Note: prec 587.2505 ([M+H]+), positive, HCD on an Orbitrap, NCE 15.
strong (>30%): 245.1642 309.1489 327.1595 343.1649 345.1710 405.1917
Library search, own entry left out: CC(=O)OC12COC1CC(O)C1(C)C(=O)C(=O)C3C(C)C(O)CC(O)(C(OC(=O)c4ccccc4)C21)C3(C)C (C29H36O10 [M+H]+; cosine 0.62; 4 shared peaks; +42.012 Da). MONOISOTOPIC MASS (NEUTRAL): 586.2414. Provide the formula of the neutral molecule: C31H38O11. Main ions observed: 405.1917 C22H29O7+; 345.1710 C20H25O5+; 327.1595 C20H23O4+; 309.1489 C20H21O3+. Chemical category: Lipids and lipid-like molecules > Prenol lipids > Diterpenoids. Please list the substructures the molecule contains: ester, ketone, alcohol, benzene ring. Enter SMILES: CC(=O)OC1C(=O)C2(C)C(O)CC3OCC3(OC(C)=O)C2C(OC(=O)c2ccccc2)C2(O)CC(O)C(C)=C1C2(C)C. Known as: Baccatin III.
